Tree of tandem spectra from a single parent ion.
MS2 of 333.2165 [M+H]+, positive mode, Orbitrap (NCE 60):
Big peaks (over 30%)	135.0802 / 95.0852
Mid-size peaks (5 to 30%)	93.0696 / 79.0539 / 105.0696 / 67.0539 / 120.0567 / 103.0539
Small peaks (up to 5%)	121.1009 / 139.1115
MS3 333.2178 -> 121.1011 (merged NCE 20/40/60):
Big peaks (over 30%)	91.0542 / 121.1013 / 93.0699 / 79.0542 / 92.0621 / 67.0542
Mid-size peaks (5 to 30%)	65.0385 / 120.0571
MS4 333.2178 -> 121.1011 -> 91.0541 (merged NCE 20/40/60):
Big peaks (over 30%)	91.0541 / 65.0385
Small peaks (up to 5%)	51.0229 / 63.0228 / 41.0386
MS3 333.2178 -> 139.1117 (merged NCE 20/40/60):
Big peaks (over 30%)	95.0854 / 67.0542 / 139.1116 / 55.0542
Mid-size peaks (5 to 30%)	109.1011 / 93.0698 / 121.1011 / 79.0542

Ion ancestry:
C19H29N2O3+ -(C10H16N2O3)-> C9H13+ -(C2H6)-> C7H7+
C19H29N2O3+ -(C10H14N2O2)-> C9H15O+
{"formula": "C19H28N2O3", "smiles": "Cc1ccc(CNC(=O)NC2CCCC23CCOCC3)cc1OC"}
